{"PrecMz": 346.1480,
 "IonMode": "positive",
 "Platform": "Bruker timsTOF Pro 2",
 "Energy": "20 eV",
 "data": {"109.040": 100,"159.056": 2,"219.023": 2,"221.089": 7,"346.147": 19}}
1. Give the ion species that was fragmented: [M+H]+
2. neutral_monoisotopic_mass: 345.1401
3. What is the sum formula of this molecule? C17H17F2N5O
4. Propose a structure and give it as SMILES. Cn1cc(C(=O)NC2CCN(c3c(F)cc(C#N)cc3F)CC2)cn1
